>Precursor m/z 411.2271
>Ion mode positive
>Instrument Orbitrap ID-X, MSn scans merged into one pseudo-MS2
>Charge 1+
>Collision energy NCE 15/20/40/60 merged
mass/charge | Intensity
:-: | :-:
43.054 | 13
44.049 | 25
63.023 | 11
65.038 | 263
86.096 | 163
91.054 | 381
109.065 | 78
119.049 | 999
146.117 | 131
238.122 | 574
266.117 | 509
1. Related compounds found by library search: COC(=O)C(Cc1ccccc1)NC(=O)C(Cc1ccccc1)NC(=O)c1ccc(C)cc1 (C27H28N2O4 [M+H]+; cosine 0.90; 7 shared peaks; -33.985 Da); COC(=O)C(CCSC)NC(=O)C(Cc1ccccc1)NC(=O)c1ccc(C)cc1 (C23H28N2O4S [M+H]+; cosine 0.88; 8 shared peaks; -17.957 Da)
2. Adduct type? [M+H]+
3. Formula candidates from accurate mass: C24H30N2O4 (-1.8 ppm), C17H30N8O2S (-3.5 ppm), C14H31ClF4N6O (+3.5 ppm), C18H35ClN2O6 (+3.6 ppm); 37 CHNOPSFCl formulas within 5 ppm
4. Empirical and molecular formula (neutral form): C24H30N2O4
5. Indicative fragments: 91.054 = benzyl/tropylium; 86.096 = leucine/isoleucine immonium
6. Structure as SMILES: COC(=O)C(CC(C)C)NC(=O)C(Cc1ccccc1)NC(=O)c1ccc(C)cc1
